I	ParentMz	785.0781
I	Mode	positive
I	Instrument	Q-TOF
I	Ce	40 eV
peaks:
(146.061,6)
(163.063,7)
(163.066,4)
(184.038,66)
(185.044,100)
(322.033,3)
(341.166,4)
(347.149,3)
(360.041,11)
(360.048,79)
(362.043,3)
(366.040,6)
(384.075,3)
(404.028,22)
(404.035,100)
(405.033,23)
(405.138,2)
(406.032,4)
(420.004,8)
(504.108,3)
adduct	[2M+Na]+
formula	C15H15N3O5S2
groups	carboxylic acid; amide; aniline nitrogen; sulfonamide; benzene ring; thiazole
smiles	CC(=O)Nc1nc(C)c(S(=O)(=O)N2CCc3cccc(C(=O)O)c32)s1
